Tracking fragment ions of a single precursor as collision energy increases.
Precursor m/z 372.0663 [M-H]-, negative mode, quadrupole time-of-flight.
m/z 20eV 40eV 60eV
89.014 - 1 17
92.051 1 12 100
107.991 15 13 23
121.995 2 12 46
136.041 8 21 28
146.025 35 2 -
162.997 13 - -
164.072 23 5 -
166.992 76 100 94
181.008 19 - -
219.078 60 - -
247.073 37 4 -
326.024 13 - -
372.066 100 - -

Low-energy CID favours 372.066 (C17H14N3O5S-), whereas high-energy CID favours 92.051 (C6H6N-).
1. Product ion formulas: 326.024 C15H8N3O4S-; 181.008 C7H5N2O2S-; 166.992 C6H3N2O2S-; 164.072 C9H10NO2-; 162.997 C7H3N2OS-; 146.025 C8H4NO2-; 136.041 C7H6NO2-; 121.995 C5H2N2S-
2. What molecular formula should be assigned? C17H15N3O5S
3. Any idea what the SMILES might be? CCOC(=O)c1ccccc1NC(=O)Cn1c(-c2cccs2)noc1=O
